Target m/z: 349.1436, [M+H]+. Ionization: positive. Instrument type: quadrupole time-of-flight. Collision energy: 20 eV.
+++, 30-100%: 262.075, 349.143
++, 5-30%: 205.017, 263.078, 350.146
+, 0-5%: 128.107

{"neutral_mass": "348.1353", "formula": "C17H21ClN4O2", "fragments": "262.075 C13H13ClN3O+; 205.017 C10H6ClN2O+", "groups": "amide; tertiary amine; benzene ring; morpholine; pyrazole; aryl chloride", "smiles": "CC(CNC(=O)c1ccn(-c2ccccc2Cl)n1)N1CCOCC1"}
